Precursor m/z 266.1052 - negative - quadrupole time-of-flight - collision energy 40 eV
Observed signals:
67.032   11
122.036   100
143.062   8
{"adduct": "[M-H]-", "formula": "C14H13N5O", "smiles": "Cc1c[nH]nc1NC(=O)c1cccc(-n2cccn2)c1"}
